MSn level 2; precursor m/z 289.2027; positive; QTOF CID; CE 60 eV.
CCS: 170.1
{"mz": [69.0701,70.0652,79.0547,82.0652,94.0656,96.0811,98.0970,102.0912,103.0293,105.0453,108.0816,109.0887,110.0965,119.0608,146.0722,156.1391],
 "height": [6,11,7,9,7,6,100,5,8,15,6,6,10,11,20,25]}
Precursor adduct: [M+H]+
Which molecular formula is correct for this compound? C16H24N4O
Candidate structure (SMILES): CC(O)CN1CCC(CN(C)c2ncccc2C#N)CC1
